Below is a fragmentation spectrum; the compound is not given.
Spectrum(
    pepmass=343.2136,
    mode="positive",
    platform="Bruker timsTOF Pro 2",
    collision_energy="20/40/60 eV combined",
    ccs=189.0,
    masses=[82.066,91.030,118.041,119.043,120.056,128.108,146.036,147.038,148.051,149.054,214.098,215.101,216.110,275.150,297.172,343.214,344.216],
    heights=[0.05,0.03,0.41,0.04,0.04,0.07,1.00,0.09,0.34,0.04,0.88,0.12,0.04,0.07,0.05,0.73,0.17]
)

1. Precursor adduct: [M+H]+
2. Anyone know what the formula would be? C19H26N4O2
3. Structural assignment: CCOC1CCCN(C(=O)c2cnc3c(cnn3C3CCCC3)c2)C1
